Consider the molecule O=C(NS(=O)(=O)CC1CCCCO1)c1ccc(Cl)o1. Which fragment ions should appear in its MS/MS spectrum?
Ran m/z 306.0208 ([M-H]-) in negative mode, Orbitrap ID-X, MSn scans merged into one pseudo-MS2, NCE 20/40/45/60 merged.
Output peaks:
High [over 30%]: [63.9624, 78.9733, 178.0544, 306.0208]
Mid [5 to 30%]: [61.9705, 64.9701, 79.0062, 79.9812, 163.0431]
Low [up to 5%]: [41.9982, 65.0030]
